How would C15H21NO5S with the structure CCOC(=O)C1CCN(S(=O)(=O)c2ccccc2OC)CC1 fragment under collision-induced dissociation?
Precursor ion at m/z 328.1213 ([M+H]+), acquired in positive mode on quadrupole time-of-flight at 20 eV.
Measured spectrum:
**+++, over 30%** 254.085 282.080 200.038 328.122
**++, 5 to 30%** 171.012
CCS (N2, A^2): 167.7
